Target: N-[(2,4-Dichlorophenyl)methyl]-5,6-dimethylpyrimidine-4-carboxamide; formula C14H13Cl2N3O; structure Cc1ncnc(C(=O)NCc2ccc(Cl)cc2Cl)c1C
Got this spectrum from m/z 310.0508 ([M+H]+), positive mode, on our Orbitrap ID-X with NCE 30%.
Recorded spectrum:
109.0759(8%) (C6H9N2+)
135.0552(6%) (C7H7N2O+)
137.0709(2%) (C7H9N2O+)
158.9763(100%) (C7H5Cl2+)
310.0512(16%) (C14H14Cl2N3O+)
